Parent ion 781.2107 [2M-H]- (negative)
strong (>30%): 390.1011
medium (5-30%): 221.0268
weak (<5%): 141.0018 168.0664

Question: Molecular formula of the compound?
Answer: C19H21NO6S
Question: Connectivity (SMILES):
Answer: C1CC(C(=O)O)CCC1NC(=O)c1occc1CS(=O)(=O)c1ccccc1
Question: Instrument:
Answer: Bruker timsTOF Pro 2
Question: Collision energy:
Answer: stepped 20/40/60 eV
Question: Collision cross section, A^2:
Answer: 262.7
